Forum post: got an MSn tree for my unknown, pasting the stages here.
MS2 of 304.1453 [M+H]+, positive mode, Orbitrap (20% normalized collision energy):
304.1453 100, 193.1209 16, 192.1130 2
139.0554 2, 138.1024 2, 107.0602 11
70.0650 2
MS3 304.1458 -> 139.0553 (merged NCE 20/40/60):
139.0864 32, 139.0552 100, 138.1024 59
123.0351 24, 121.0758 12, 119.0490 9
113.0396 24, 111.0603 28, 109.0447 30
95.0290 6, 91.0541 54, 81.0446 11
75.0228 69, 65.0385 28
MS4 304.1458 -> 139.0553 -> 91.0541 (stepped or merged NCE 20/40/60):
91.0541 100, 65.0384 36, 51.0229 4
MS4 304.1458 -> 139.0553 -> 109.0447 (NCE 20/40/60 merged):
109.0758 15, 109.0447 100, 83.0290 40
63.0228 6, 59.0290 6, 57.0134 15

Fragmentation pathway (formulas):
C16H19FN3O2+ -(C8H11N3O)-> C8H8FO+ -(CHFO)-> C7H7+
C16H19FN3O2+ -(C8H11N3O)-> C8H8FO+ -(CH2O)-> C7H6F+
1. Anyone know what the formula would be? C16H18FN3O2
2. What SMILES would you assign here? CC(Oc1ccccc1F)C(=O)N1CC(Cn2ccnc2)C1
3. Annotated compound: 2-(2-fluorophenoxy)-1-{3-[(1H-imidazol-1-yl)methyl]azetidin-1-yl}propan-1-one
